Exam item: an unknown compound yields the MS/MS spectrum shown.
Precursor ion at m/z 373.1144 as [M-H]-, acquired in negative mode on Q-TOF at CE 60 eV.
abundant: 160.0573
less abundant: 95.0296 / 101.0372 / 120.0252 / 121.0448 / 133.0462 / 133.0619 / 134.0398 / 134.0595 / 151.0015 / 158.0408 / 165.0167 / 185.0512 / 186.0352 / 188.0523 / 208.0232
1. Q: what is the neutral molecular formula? C18H19FN4O2S
2. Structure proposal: CCc1nn(C)cc1NC(=O)Cn1c(-c2ccc(F)cc2)c(C)sc1=O
